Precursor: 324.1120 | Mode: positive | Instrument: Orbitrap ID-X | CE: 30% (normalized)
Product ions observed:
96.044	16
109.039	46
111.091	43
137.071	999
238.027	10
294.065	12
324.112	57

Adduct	[M+H]+
Formula	C15H18ClN3O3
Smiles	CCn1cc(C(=O)Nc2cc(OC)c(Cl)cc2OC)c(C)n1
